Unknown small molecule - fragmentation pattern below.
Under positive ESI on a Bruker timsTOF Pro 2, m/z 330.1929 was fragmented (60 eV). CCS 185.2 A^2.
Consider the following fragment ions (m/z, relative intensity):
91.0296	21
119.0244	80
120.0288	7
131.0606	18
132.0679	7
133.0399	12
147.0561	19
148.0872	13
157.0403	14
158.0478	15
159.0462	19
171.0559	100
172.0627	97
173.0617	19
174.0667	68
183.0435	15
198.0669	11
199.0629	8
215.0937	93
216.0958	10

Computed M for [M+H]+: 330.1929 - 1.0073 = 329.1856
10 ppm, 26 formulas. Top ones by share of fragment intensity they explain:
C17H23N5O2 +1.4 ppm, 92%
C12H24ClN9 +4.0 ppm, 74%
C10H28FN7S2 +7.5 ppm, 39%
C15H22F3N5 +8.8 ppm, 36%
Formula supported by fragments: C17H23N5O2, +1.4 ppm, RDBE 9.
Going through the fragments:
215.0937 C11H11N4O+, loss of C6H13NO
174.0667 C9H8N3O+, loss of C8H16N2O
171.0559 C10H7N2O+, loss of C7H17N3O
119.0244 C6H3N2O+, loss of C11H21N3O
91.0296 C5H3N2+, loss of C12H21N3O2
Structural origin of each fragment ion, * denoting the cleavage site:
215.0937 *C(=O)Nc1ccc(-n2nc(C)cc2C)nc1
119.0244 *C(=O)Nc1ccc(*)nc1
91.0296 *Nc1ccc(*)nc1
It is 1-[6-(3,5-dimethyl-1H-pyrazol-1-yl)pyridin-3-yl]-3-[(2-hydroxycyclopentyl)methyl]urea, C17H23N5O2; SMILES string Cc1cc(C)n(-c2ccc(NC(=O)NCC3CCCC3O)cn2)n1.
